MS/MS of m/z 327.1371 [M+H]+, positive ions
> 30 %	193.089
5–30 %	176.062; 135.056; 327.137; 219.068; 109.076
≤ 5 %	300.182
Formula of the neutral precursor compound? C16H15FN6O
Peak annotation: 219.068 C10H8FN4O+; 193.089 C9H10FN4+; 176.062 C9H7FN3+; 135.056 C7H7N2O+; 109.076 C6H9N2+
Structure, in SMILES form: O=C(NCc1ccncc1)NCc1nc(-c2ccc(F)cc2)n[nH]1
Exam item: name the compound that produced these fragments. 3-{[3-(4-fluorophenyl)-1H-1,2,4-triazol-5-yl]methyl}-1-[(pyridin-4-yl)methyl]urea
MS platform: Bruker timsTOF Pro 2
Energy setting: 20 eV
Collision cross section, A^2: 185.2
